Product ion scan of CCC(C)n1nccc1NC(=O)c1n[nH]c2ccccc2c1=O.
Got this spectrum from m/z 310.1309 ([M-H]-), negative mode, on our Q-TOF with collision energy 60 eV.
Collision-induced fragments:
	145.041 <100> C8H5N2O-
	117.046 <37> C7H5N2-
	90.035 <8> C6H4N-
	118.030 <5>
	170.035 <3> C9H4N3O-
	82.042 <3> C3H4N3-
	108.019 <2> C4H2N3O-
Ion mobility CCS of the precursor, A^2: 175.0
